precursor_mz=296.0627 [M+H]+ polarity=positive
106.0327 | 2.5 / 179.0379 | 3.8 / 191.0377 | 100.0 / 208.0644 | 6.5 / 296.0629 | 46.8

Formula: C13H14ClN3OS
Groups: amide, thioether, benzene ring, imidazole, aryl chloride
Smiles: CSCC(=O)NCc1nc(-c2ccc(Cl)cc2)c[nH]1
Instrument: Bruker timsTOF Pro 2
Collision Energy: 20 eV
Ccs: 173.0
